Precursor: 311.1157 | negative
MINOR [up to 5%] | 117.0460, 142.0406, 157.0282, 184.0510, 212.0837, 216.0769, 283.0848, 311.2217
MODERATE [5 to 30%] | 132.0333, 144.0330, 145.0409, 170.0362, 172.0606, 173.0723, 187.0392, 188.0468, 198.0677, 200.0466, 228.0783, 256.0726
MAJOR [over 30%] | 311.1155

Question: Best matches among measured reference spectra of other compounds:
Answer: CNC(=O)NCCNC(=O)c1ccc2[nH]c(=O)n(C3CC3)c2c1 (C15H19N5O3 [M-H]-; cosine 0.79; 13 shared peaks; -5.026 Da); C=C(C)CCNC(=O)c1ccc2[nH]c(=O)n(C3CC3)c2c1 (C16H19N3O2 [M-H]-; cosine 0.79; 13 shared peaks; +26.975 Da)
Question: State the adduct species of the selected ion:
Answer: [M-H]-
Question: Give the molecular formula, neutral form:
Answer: C16H16N4O3
Question: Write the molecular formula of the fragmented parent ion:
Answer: C16H15N4O3-
Question: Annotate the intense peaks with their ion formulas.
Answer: 200.0466 C10H6N3O2-, 173.0723 C10H9N2O-, 145.0409 C8H5N2O-, 144.0330 C8H4N2O-, 132.0333 C7H4N2O-
Question: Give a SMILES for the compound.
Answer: C#CCNC(=O)CNC(=O)c1ccc2[nH]c(=O)n(C3CC3)c2c1
Question: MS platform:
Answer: Bruker timsTOF Pro 2
Question: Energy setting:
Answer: 20/40/60 eV combined
Question: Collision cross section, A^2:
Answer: 182.3
